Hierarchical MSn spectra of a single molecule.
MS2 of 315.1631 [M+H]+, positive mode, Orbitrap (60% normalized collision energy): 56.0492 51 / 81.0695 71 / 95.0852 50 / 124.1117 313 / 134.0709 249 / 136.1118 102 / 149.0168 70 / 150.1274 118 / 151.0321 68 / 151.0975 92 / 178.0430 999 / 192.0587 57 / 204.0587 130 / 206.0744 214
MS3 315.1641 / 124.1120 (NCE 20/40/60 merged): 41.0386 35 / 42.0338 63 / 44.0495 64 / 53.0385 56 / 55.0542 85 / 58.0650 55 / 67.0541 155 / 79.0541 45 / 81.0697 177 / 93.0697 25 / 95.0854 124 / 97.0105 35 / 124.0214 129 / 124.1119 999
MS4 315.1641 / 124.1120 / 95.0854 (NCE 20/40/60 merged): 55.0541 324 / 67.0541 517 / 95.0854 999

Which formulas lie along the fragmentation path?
C17H23N4S+, minus C9H9N3S gives C8H14N+, minus CH3N gives C7H11+
Question: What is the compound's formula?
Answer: C17H22N4S
Question: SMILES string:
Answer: c12ncnc(N3CC(N4CC5CCCC5C4)C3)c1scc2C
